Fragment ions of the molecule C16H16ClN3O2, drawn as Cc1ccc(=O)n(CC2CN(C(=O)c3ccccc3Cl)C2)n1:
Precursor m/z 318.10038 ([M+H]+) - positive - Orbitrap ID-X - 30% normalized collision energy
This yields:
318.10019 187 C16H17ClN3O2+
208.05244 450 C11H11ClNO+
181.09711 781
163.08649 498 C9H11N2O+
151.08640 116 C8H11N2O+
138.99431 999 C7H4ClO+
135.09152 105 C8H11N2+
123.05512 77 C6H7N2O+
111.05509 230 C5H7N2O+
